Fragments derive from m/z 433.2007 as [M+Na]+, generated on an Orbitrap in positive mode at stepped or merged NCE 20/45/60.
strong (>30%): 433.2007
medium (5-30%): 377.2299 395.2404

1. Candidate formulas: C23H27FN4O2 (-0.8 ppm), C16H32F5N2O2P (-1.6 ppm), C17H32ClF5N2O (-2.1 ppm), C10H26F4N10O3 (-2.6 ppm), C16H32F2N6S2 (+4.1 ppm); 41 CHNOPSFCl formulas within 5 ppm
2. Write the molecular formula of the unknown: C23H27FN4O2
